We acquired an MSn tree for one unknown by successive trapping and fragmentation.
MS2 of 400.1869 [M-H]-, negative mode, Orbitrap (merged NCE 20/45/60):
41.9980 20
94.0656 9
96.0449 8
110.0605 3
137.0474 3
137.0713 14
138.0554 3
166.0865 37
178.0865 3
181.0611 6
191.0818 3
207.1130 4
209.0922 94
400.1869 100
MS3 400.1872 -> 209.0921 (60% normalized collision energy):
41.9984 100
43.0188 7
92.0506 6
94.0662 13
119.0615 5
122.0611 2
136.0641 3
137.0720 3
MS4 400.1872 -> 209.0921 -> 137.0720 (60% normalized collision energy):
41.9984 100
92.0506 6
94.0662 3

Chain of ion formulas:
C21H26N3O5- -(C11H13NO2)-> C10H13N2O3- -(C3H4O2)-> C7H9N2O-
What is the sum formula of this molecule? C21H27N3O5
What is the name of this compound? ETHYL 5-(3-{[(FURAN-2-YL)METHYL]CARBAMOYL}PIPERIDINE-1-CARBONYL)-2,4-DIMETHYL-1H-PYRROLE-3-CARBOXYLATE
Structure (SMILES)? CCOC(=O)c1c(C)[nH]c(C(=O)N2CCCC(C(=O)NCc3ccco3)C2)c1C
